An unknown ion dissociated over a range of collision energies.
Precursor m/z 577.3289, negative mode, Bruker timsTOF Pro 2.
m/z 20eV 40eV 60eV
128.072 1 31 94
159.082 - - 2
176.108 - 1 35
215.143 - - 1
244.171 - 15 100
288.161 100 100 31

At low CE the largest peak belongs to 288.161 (C17H22NO3-); by high CE, 244.171 (C16H22NO-) is largest.
What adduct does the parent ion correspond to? [2M-H]-
Molecular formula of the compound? C17H23NO3
SMILES: Cc1cc(C)cc(CCC(=O)N2CCCC(C(=O)O)C2)c1
